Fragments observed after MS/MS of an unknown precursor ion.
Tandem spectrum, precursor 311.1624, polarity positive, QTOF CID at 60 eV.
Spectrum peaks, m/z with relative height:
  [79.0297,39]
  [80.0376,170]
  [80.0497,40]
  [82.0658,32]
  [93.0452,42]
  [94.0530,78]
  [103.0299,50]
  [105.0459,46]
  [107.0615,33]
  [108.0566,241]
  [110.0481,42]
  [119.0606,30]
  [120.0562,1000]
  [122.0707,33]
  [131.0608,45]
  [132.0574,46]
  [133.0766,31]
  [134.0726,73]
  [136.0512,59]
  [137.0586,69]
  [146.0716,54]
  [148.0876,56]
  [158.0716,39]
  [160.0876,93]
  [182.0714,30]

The [M+H]+ assignment implies a neutral mass of 311.1624 - 1.0073 = 310.1551 Da.
Got 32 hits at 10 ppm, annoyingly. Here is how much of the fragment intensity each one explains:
C13H19FN6O2 -0.7 ppm, 99%
C14H23N4O2P -2.4 ppm, 97%
C16H18N6O +2.9 ppm, 99%
C15H23ClN4O -3.0 ppm, 96%
C13H22N6OS -7.9 ppm, 97%
Parsimony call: C16H18N6O (+2.9 ppm, RDBE 11) beats C13H19FN6O2, which covers the fragments equally but needs more heteroatom kinds.
Fragment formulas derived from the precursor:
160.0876 C9H10N3+, loss of C7H9N3O
136.0512 C6H6N3O+, loss of C10H13N3
134.0726 C7H8N3+, loss of C9H11N3O
120.0562 C6H6N3+, loss of C10H13N3O
108.0566 C5H6N3+, loss of C11H13N3O
94.0530 C5H6N2+, loss of C11H13N4O
80.0376 C4H4N2+, loss of C12H15N4O
Assign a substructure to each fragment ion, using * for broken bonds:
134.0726 *CNc1cccnc1C#N
120.0562 *Nc1cccnc1C#N
108.0566 *CN(*)c1ccncn1
94.0530 *Nc1cccnc1*
Our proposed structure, COC1CC(CNc2cccnc2C#N)N(c2ccncn2)C1, matches the formula C16H18N6O.
